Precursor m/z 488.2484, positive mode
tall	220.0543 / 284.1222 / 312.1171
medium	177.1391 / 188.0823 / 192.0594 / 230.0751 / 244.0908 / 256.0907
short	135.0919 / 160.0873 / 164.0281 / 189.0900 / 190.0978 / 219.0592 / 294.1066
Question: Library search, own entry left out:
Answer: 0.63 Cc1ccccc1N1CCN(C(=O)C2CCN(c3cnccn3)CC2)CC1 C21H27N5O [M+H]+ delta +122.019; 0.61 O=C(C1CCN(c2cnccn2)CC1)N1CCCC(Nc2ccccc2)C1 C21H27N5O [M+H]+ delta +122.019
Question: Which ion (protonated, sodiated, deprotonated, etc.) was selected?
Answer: [M+H]+
Question: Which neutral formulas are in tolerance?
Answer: C22H38ClF4N3S (0.0 ppm), C28H33N5OS (+1.1 ppm), C16H36F2N9O2PS (-1.5 ppm), C24H38FNO6S (+1.5 ppm), C22H41ClF2NO4P (-3.8 ppm); 79 CHNOPSFCl formulas within 5 ppm
Question: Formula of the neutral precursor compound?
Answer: C28H33N5OS
Question: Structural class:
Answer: Organoheterocyclic compounds > Diazinanes > Piperazines
Question: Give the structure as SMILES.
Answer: Cc1ccc(Sc2nccnc2N2CCCC(C(=O)N3CCN(c4cccc(C)c4)CC3)C2)cc1
Question: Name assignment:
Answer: 2-{3-[4-(3-METHYLPHENYL)PIPERAZINE-1-CARBONYL]PIPERIDIN-1-YL}-3-[(4-METHYLPHENYL)SULFANYL]PYRAZINE
Question: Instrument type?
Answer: Orbitrap ID-X
Question: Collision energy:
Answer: NCE 45%
